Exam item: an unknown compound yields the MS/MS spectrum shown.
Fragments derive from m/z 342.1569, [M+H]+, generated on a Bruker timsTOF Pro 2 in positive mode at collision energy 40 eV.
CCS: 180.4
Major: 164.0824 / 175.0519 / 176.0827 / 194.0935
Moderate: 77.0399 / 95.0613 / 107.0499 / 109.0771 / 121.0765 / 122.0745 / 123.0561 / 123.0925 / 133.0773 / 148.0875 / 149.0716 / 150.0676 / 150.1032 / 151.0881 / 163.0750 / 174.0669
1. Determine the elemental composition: C17H19N5O3
2. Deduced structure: COc1cccc(-c2noc(NC3CCOC3c3nccn3C)n2)c1
3. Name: 3-(3-methoxyphenyl)-N-[(2S,3S)-2-(1-methyl-1H-imidazol-2-yl)oxolan-3-yl]-1,2,4-oxadiazol-5-amine
